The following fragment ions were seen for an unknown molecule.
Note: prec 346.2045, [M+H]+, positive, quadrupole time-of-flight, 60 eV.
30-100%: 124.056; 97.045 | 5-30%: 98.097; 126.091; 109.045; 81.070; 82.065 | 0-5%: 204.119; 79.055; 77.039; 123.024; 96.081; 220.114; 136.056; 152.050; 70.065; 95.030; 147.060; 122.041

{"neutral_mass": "345.1965", "precursor_ion": "C18H25FN5O+", "formula": "C18H24FN5O", "rdbe": "9", "smiles": "Cc1nc(C)n(CC2CCCCN2C(C(N)=O)c2ccc(F)cc2)n1"}
